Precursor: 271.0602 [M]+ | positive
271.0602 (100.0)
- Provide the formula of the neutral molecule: C15H11O5+
- MS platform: Orbitrap ID-X
- CE: 20% (normalized)
